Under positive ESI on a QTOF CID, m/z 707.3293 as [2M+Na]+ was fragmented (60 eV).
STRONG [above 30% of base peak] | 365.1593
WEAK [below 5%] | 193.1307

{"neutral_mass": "342.1692", "precursor_ion": "C36H44N8NaO6+", "fragments": "365.1593 C18H22N4NaO3+", "formula": "C18H22N4O3", "rdbe": "10", "groups": "amide, nitrile, benzene ring, piperidine", "smiles": "CC(C)C(=O)NC1CCCN(C(=O)C(=O)Nc2cccc(C#N)c2)C1"}
